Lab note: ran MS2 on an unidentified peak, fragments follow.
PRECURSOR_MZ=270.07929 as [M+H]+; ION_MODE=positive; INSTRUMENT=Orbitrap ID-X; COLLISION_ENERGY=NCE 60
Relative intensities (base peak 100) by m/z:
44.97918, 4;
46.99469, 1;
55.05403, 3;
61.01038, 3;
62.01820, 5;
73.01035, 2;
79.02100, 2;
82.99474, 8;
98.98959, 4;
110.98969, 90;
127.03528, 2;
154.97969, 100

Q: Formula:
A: C12H15NO4S
Q: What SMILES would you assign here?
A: CCC1COCCN1C(=O)c1ccc(C(=O)O)s1
